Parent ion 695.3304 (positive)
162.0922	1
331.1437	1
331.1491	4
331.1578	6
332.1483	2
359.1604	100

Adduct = [2M+Na]+
Formula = C18H20N6O
Precursor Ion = C36H40N12NaO2+
Groups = amide; aniline nitrogen; benzene ring
Name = 4-[ethyl(methyl)amino]-N-[2-methyl-5-(1H-1,2,3,4-tetrazol-1-yl)phenyl]benzamide
Smiles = c1nnnn1-c1ccc(C)c(NC(=O)c2ccc(N(C)CC)cc2)c1
Instrument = Bruker timsTOF Pro 2
Collision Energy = stepped 20/40/60 eV
Ccs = 275.6
